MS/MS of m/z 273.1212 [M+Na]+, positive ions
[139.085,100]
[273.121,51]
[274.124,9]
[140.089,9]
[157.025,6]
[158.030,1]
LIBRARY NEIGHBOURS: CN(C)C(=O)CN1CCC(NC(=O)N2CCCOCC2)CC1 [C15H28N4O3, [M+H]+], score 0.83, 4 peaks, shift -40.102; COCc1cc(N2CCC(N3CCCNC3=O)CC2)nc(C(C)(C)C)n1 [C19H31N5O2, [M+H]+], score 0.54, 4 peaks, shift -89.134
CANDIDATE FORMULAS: C13H18N2O3 (+0.9 ppm), C10H19FN2O4 (-3.6 ppm), C12H23ClO3 (-6.4 ppm), C13H18F4 (-9.9 ppm); 10 CHNOPSFCl formulas within 10 ppm
FORMULA: C13H18N2O3
FRAGMENTS: 157.025 C8H6NaO2+, 139.085 C5H12N2NaO+
SMILES: CNC(=O)C(CC)NC(=O)c1cccc(C)c1O
INSTRUMENT: Bruker timsTOF Pro 2
COLLISION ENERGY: 20 eV
CCS: 167.3
